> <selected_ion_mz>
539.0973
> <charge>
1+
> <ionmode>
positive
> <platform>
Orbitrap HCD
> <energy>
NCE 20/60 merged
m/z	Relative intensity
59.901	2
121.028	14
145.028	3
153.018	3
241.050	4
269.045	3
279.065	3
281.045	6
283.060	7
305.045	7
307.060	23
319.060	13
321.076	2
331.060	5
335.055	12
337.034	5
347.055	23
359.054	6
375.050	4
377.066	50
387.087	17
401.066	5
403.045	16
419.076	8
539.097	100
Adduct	[M+H]+
Formula	C30H18O10
Precursor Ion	C30H19O10+
Class	Flavonoids / Biflavonoids and polyflavonoids
Np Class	Shikimates and Phenylpropanoids / Flavonoids
Groups	phenol, benzene ring
Smiles	O=c1c(-c2c(O)cc(O)c3c(=O)cc(-c4ccc(O)cc4)oc23)c(-c2ccc(O)cc2)oc2cc(O)cc(O)c12
Name	3,8'-Biapigenin
Reported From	Hypericum perforatum, Hypericum thasium, Garcinia xanthochymus, among others
